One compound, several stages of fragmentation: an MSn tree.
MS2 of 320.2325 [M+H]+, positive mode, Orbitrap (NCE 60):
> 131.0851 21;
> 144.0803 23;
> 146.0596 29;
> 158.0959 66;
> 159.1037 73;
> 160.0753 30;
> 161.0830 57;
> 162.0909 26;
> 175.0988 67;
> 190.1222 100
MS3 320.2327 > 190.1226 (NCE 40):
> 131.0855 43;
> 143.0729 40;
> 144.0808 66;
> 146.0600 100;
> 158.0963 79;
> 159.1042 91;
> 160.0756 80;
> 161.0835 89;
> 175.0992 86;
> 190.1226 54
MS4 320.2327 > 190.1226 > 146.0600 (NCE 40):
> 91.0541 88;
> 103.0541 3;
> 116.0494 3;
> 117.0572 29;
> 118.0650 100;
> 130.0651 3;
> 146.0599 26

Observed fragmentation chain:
C18H30N3O2+ -(C6H14N2O)-> C12H16NO+ -(C3H8)-> C9H8NO+
Formula: C18H29N3O2
Smiles: COc1c(N)ccc2c1CCCC(N1CCN(CCO)CC1)C2
